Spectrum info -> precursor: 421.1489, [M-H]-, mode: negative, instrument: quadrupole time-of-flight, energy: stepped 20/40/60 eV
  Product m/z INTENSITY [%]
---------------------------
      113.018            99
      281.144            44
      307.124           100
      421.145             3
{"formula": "C18H26N6O2S2", "rdbe": "9", "smiles": "Cc1csc(NC(=O)NCC2CCCC(CNC(=O)Nc3nc(C)cs3)C2)n1"}
